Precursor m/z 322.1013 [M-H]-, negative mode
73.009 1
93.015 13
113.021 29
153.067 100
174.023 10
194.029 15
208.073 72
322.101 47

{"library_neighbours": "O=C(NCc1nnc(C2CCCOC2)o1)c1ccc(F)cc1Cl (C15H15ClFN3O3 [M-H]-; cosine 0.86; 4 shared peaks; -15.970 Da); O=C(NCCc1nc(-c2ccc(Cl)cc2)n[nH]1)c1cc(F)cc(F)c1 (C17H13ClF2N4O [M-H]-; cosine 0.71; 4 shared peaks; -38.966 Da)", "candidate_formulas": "C16H19FNO3P (-0.3 ppm), C15H15F2N3O3 (+1.3 ppm), C8H20F2N3O6P (+8.7 ppm); 56 CHNOPSFCl formulas within 10 ppm", "formula": "C15H15F2N3O3", "precursor_ion": "C15H14F2N3O3-", "fragments": "208.073 C9H10N3O3-, 153.067 C7H9N2O2-, 113.021 C6H3F2-, 93.015 C6H2F-", "smiles": "O=C(NCc1nnc(C2CCCOC2)o1)c1cccc(F)c1F", "instrument": "Bruker timsTOF Pro 2", "collision_energy": "20/40/60 eV combined", "ccs": "178.4"}
